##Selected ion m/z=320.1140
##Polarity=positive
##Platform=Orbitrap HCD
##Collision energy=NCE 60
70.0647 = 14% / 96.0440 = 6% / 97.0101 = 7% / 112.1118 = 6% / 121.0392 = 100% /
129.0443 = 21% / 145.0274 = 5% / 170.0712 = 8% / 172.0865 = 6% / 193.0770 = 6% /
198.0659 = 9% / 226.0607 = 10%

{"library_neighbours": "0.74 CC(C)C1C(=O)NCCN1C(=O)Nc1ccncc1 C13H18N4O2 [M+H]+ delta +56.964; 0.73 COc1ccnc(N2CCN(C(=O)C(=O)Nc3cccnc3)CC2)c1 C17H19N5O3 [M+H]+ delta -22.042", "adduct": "[M+H]+", "candidate_formulas": "C17H13N5O2 (-0.6 ppm), C10H18F4N3O2P (-1.7 ppm), C12H14ClN9 (+2.1 ppm); 28 CHNOPSFCl formulas within 5 ppm", "formula": "C17H13N5O2", "rdbe": "14", "smiles": "Cn1c(C(=O)Nc2cccnc2)cc2c(=O)n3ccccc3nc21"}
